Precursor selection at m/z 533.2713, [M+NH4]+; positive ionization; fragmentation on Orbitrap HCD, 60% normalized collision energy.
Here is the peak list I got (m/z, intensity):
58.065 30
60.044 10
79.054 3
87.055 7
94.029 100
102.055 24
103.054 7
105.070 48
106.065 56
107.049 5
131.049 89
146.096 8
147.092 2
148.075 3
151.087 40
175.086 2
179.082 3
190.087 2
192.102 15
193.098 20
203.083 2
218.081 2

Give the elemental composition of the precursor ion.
C25H37N6O7+
Proposed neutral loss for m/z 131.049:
C16H30N6O6
Which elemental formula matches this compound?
C25H33N5O7
Note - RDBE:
12
Molecule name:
Asterinin D
Q: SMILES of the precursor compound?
CCC(NC(=O)CC(NC(=O)C(CO)NC(=O)C(CC)NC(=O)c1ccc[nH]1)c1ccccc1)C(=O)O
Producer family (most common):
Asteraceae
